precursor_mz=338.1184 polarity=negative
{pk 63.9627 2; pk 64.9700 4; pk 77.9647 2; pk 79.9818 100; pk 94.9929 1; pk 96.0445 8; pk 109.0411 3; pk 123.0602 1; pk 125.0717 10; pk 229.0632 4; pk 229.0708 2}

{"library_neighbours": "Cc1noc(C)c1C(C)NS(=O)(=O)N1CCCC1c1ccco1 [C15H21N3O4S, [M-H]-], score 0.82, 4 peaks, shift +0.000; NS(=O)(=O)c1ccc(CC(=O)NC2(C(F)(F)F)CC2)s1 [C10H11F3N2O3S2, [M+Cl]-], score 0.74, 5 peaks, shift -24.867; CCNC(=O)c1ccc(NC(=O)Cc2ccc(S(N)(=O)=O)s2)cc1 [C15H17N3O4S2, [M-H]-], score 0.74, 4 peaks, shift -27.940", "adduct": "[M-H]-", "candidate_formulas": "C15H21N3O4S (+1.2 ppm), C7H21Cl2F2N9 (-2.4 ppm), C17H22ClNO4 (+5.7 ppm); 58 CHNOPSFCl formulas within 10 ppm", "formula": "C15H21N3O4S", "fragments": "125.0717 C6H9N2O-, 96.0445 C5H6NO-, 79.9818 H2NO2S-, 64.9700 HO2S-", "smiles": "Cc1ccc(C2CCCN2S(=O)(=O)NCc2c(C)noc2C)o1", "instrument": "Bruker timsTOF Pro 2", "collision_energy": "40 eV", "ccs": "178.6"}
